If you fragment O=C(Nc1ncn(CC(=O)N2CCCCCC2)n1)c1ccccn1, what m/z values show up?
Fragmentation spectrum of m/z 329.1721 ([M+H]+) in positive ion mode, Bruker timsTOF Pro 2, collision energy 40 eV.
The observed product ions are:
Large, 30-100%: 78.0351 [C5H4N+]	311.1625 [C16H19N6O+]	98.0971 [C6H12N+]	106.0298 [C6H4NO+] | Medium, 5-30%: 112.1131 [C7H14N+]	329.1755 [C16H21N6O2+]	186.0795 [C9H8N5+]	140.1076 [C8H14NO+] | Small, 0-5%: 202.0728 [C9H8N5O+]	132.0564	96.0457 [C5H6NO+]	159.0664 [C8H7N4+]
